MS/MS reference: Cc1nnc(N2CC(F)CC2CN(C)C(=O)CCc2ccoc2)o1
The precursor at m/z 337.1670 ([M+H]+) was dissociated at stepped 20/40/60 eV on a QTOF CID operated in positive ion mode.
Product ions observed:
M (5 to 30%): m/z 197.1207, 184.0895, 156.0939, 102.0724, 96.0819, 95.0507, 81.0347
S (over 30%): m/z 337.1676, 215.1313, 179.0826, 173.1208, 159.0939
Collision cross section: 174.0
